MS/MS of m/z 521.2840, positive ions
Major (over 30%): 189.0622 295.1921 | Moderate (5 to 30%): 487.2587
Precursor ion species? [2M+Na]+. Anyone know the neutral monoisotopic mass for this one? 249.1477. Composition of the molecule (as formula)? C13H19N3O2. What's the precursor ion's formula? C26H38N6NaO4+. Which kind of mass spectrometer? Bruker timsTOF Pro 2. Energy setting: 60 eV. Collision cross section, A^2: 224.4.
